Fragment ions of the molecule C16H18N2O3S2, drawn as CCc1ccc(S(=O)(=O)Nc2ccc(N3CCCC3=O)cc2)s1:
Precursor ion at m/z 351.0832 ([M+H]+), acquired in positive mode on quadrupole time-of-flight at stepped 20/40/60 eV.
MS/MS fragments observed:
175.087 [1.000] [C10H11N2O+]
351.084 [0.363] [C16H19N2O3S2+]
107.061 [0.097] [C6H7N2+]
132.082 [0.062] [C9H10N+]
147.093 [0.047] [C9H11N2+]
121.078 [0.030]
119.062 [0.026] [C7H7N2+]
